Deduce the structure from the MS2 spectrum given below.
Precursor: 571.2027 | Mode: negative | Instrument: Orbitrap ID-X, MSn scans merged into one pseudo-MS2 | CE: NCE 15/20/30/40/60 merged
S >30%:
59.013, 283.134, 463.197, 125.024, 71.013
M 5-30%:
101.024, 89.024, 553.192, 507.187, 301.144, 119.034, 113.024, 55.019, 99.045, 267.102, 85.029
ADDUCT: [M-H]-
PRECURSOR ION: C26H35O14-
FORMULA: C26H36O14
RDBE: 9
NP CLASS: Terpenoids / Triterpenoids
NAME: Eurycomanol 2-O-
SMILES: C=C1C(O)C2(O)OCC34C(CC5C(C)=CC(OC6OC(CO)C(O)C(O)C6O)C(O)C5(C)C23)OC(=O)C(O)C14O
MAIN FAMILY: Simaroubaceae
